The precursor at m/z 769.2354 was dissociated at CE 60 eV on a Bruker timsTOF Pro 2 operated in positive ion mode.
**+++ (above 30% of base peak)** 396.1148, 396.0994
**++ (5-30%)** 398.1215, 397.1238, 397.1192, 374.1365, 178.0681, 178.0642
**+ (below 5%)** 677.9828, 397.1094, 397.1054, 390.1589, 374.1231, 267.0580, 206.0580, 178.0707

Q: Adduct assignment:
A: [2M+Na]+
Q: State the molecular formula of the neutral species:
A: C22H16FN3O2
Q: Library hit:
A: 1-(2-fluorophenyl)-4-[3-(naphthalen-2-yl)-1,2,4-oxadiazol-5-yl]pyrrolidin-2-one
Q: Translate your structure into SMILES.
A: c1cccc(F)c1N1CC(c2nc(-c3ccc4ccccc4c3)no2)CC1=O
